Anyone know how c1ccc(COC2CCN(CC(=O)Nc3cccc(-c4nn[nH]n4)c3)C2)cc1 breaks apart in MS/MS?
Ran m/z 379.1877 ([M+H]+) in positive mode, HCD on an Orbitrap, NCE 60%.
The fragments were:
42.0337 2 C2H4N+
55.0540 2 C4H7+
65.0382 4 C5H5+
70.0647 3 C4H8N+
80.0491 5 C5H6N+
82.0647 17 C5H8N+
84.0804 14 C5H10N+
91.0538 100 C7H7+
98.0596 4 C5H8NO+
100.0753 17 C5H10NO+
106.0647 4 C7H8N+
